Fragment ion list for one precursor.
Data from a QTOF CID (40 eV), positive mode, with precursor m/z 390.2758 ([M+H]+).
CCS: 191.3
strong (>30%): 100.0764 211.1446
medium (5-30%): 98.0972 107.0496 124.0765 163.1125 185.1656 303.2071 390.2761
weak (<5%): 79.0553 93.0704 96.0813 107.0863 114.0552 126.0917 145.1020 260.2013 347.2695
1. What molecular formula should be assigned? C22H35N3O3
2. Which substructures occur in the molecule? tertiary amine; urea; benzene ring; piperidine; morpholine
3. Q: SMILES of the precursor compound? CC(C)COc1cccc(CNC(=O)N2CCCC(CN3CCOCC3)C2)c1
